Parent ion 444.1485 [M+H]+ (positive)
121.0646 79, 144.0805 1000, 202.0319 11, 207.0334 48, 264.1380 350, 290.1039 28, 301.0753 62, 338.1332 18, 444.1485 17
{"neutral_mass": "443.1416", "formula": "C24H21N5O2S", "name": "3-[2-(1H-INDOL-3-YL)ETHYL]-2-[(3-METHOXYBENZYL)SULFANYL]-4(3H)-PTERIDINONE", "smiles": "COc1cccc(CSc2nc3nccnc3c(=O)n2CCc2c[nH]c3ccccc23)c1", "instrument": "Orbitrap ID-X", "collision_energy": "20% (normalized)"}
